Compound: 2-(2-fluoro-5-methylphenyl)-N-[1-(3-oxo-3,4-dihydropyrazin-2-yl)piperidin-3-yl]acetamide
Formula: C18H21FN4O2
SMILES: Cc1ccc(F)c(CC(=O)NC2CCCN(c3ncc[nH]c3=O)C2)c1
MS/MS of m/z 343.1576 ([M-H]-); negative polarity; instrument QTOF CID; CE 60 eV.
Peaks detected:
large | 193.110
medium | 81.033 / 83.025 / 109.028 / 110.036 / 122.036 / 123.061 / 176.083
small | 82.018 / 95.026 / 134.036 / 136.051 / 146.061 / 148.051 / 149.058 / 151.062
Collision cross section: 175.9
